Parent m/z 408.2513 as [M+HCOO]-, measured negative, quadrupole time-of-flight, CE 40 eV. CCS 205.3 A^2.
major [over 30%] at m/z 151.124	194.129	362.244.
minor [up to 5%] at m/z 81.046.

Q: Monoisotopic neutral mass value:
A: 363.2522
Q: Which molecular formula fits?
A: C20H33N3O3
Q: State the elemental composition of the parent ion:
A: C21H34N3O5-
Q: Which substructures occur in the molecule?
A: amide, alcohol, pyrazole
Q: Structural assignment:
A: Cc1c(C(=O)NCC2CCC3(CCOCC3)C2O)cnn1CCC(C)C
